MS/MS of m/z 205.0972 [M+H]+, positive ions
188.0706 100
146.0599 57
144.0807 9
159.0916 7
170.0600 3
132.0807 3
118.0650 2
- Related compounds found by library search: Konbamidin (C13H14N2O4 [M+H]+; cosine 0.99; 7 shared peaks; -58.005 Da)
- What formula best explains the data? C11H12N2O2
- Peak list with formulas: 188.0706 C11H10NO2+; 159.0916 C10H11N2+; 144.0807 C10H10N+
- Neutral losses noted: H3N (ammonia) to 188.0706; CH2O2 (formic acid (or H2O + CO)) to 159.0916
- Suggested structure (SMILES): NC(Cc1c[nH]c2ccccc12)C(=O)O
- What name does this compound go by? tryptophan
- Where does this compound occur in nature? Atractylodes lancea, Solanum lycopersicum, Caenorhabditis elegans, among others
- Which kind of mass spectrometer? Orbitrap ID-X
- Energy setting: NCE 20
